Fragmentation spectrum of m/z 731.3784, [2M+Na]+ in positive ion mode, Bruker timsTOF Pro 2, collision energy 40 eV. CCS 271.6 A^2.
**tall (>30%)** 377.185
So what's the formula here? C21H26N2O3.
